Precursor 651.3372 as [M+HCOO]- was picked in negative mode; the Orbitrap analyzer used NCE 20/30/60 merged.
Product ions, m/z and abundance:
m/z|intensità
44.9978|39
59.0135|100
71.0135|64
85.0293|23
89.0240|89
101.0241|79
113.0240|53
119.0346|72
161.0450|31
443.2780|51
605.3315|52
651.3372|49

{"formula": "C33H50O10", "name": "(1beta,3beta,9xi,11alpha,14xi)-1,3,11-Trihydroxyfurosta-5,20(22),25-trien-27-yl beta-D-glucopyranoside", "smiles": "C=C(CCC1=C(C)C2C(CC3C4CC=C5CC(O)CC(O)C5(C)C4C(O)CC32C)O1)COC1OC(CO)C(O)C(O)C1O", "reported_from": "Helleborus orientalis"}
